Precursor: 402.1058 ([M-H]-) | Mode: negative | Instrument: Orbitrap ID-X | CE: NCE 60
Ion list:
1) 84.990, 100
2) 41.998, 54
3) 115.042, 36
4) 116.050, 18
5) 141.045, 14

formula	C20H16F3N3O3
groups	amide, lactam, benzene ring, indole, piperazine, trifluoromethyl
smiles	O=C1NCCN(C(=O)c2ccc3cc[nH]c3c2)C1c1ccc(OC(F)(F)F)cc1
